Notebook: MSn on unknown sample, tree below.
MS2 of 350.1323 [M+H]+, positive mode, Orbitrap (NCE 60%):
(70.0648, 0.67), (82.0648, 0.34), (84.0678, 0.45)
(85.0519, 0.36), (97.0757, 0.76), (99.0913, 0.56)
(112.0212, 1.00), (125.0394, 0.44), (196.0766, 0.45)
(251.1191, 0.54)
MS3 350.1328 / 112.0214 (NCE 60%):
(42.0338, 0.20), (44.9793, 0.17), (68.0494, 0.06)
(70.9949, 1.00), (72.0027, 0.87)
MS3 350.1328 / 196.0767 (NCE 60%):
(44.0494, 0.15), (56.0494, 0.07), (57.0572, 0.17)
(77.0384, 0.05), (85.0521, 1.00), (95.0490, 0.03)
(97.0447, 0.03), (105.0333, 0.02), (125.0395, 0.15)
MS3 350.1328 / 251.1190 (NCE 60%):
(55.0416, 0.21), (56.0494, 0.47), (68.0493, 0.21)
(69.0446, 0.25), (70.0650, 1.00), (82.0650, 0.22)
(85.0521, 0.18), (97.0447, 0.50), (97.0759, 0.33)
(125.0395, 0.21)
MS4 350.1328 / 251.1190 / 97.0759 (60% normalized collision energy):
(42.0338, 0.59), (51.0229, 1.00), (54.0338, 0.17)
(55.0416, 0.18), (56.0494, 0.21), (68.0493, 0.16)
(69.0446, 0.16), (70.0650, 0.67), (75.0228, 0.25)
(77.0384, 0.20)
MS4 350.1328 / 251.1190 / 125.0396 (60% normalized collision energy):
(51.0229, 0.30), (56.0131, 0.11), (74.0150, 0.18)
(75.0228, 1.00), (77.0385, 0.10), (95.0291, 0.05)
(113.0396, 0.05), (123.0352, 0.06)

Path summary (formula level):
C17H21FN3O2S+, minus C12H15FN2O2 gives C5H6NS+
C17H21FN3O2S+, minus C7H10N2S gives C10H11FNO2+
C17H21FN3O2S+, minus C4H5NS gives C13H16FN2O2+, minus C8H7FO2 gives C5H9N2+
C17H21FN3O2S+, minus C4H5NS gives C13H16FN2O2+, minus C6H10N2O gives C7H6FO+
What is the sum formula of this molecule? C17H20FN3O2S
Structure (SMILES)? Cc1csc(CN2CCN(C(=O)COc3ccccc3F)CC2)n1
